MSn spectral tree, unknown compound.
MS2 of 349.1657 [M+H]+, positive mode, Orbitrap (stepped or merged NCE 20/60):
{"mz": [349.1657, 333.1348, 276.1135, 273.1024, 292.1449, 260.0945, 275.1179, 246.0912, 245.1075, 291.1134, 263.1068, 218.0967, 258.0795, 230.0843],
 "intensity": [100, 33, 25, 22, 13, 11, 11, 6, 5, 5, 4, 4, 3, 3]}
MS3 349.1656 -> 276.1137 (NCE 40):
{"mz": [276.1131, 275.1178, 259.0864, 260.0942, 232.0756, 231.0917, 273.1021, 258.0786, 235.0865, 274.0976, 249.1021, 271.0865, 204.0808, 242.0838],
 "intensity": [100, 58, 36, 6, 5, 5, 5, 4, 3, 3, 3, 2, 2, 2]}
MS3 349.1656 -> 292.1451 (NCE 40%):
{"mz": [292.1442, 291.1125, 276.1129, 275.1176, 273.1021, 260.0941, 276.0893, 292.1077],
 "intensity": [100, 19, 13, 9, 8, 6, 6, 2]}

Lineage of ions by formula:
C20H21N4O2+ -(C3H7NO)-> C17H14N3O+
C20H21N4O2+ -(C2H3NO)-> C18H18N3O+
Formula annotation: C20H20N4O2
Tentative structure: CCc1c(-c2ccc(C(=O)NC)nc2)cnc(N)c1-c1ccc(O)cc1
